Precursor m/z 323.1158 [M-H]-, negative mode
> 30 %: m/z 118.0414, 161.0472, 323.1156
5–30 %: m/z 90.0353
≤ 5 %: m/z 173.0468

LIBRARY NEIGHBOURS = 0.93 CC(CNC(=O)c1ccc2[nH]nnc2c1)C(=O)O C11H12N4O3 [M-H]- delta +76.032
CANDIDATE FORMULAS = C14H17FN4O4 (-0.9 ppm), C17H16N4O3 (+2.6 ppm), C13H22ClFN2O4 (-6.6 ppm), C10H21FN6OS2 (+8.8 ppm); 49 CHNOPSFCl formulas within 10 ppm
FORMULA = C17H16N4O3
NAME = 3-[(1H-1,2,3-benzotriazol-5-yl)formamido]-2-benzylpropanoic acid
SMILES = O=C(NCC(Cc1ccccc1)C(=O)O)c1ccc2[nH]nnc2c1
INSTRUMENT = Bruker timsTOF Pro 2
COLLISION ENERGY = 20/40/60 eV combined
CCS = 182.2
